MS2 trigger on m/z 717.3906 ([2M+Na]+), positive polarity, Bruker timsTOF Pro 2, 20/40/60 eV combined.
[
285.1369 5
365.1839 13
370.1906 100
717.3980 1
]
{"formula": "C19H26FN3O2", "fragments": "370.1906 C19H26FN3NaO2+"}
